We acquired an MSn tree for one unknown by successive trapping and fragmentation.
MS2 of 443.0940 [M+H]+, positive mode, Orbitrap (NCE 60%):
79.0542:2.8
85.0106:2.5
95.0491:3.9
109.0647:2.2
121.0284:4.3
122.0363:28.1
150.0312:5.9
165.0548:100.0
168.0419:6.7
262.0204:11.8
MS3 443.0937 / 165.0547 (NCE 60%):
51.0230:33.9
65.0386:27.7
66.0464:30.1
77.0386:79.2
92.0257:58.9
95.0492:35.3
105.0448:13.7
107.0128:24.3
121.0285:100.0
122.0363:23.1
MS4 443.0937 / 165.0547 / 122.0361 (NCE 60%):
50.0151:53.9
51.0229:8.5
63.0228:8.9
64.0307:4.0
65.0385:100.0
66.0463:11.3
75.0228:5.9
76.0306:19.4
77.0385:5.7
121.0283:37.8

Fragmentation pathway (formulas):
C21H20ClN4O3S+, minus C12H11ClN4S gives C9H9O3+, minus C2H3O gives C7H6O2+
Molecular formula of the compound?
C21H19ClN4O3S
Compound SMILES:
COc1cccc(C(=O)NCCc2csc3nc(-c4ccc(Cl)cc4)nn23)c1OC
